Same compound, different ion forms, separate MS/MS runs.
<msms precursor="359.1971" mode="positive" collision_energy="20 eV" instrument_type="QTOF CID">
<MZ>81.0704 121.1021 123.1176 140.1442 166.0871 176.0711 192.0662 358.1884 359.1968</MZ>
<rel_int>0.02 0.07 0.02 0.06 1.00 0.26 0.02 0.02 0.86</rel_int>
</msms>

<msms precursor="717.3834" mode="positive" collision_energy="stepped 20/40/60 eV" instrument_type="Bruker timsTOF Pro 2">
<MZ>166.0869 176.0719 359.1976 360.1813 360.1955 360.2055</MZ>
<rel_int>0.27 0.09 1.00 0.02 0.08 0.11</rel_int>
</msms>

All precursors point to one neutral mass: 358.1898 from 359.1971 as [M+H]+; 358.1881 from 717.3834 as [2M+H]+.
Candidate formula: C20H26N2O4. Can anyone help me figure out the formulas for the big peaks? from the [2M+H]+ precursor, 359.1976 C20H27N2O4+; 176.0719 C10H10NO2+; 166.0869 C9H12NO2+. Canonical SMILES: O=C(NCCC1CC2CCC1C2)C(=O)Nc1ccc2c(c1)OCCCO2.
